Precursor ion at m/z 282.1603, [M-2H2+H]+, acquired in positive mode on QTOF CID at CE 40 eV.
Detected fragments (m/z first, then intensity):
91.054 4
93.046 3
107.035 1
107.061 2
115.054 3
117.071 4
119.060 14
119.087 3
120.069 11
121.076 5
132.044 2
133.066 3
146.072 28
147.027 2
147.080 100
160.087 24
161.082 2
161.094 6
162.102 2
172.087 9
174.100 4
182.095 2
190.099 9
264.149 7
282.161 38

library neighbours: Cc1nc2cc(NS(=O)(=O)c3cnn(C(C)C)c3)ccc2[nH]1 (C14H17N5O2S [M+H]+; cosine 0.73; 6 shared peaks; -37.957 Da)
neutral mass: 285.1841
candidate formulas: C9H25ClFN7 (-0.3 ppm), C17H23N3O (+0.7 ppm), C7H21F2N9O (+2.1 ppm), C14H24FN3O2 (-3.3 ppm), C7H24FN9S (-5.7 ppm); 10 CHNOPSFCl formulas within 10 ppm
formula: C17H23N3O
smiles: Cn1ccnc1C1CCN(CC(O)Cc2ccccc2)C1
name: (2R)-1-[3-(1-methyl-1H-imidazol-2-yl)pyrrolidin-1-yl]-3-phenylpropan-2-ol
